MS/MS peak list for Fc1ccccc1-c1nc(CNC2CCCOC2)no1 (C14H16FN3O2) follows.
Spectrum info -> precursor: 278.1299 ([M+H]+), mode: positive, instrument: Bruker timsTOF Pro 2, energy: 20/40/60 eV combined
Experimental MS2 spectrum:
# tall [30-100%]
114.0917 [C6H12NO+]
# medium [5-30%]
67.0548 [C5H7+] 70.0657 [C4H8N+] 85.0653 [C5H9O+] 123.0248 278.1304 [C14H17FN3O2+]
# short [0-5%]
95.0296 [C6H4F+] 139.0869
